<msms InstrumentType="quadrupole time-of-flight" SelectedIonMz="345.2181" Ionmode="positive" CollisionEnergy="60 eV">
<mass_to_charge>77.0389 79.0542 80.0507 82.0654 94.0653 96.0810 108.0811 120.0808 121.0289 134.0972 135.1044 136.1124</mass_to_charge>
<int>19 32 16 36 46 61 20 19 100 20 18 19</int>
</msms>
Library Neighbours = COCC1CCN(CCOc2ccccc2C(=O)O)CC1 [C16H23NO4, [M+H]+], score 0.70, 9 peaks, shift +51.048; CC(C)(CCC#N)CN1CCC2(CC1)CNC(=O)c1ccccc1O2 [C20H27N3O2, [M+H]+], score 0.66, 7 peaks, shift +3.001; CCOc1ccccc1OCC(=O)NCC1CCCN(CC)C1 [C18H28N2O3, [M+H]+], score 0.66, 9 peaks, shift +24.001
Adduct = [M+H]+
Candidate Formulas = C15H31F3N2OS (-0.3 ppm), C20H28N2O3 (+2.4 ppm), C18H30F2N2S (+3.0 ppm), C14H30F2N2O5 (-4.2 ppm), C17H29F5O (-8.8 ppm); 26 CHNOPSFCl formulas within 10 ppm
Formula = C20H28N2O3
Precursor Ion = C20H29N2O3+
Diagnostic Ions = 77.0389 = phenyl
Smiles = COC(C)(CN1CCC2(CC1)CNC(=O)c1ccccc1O2)C1CC1
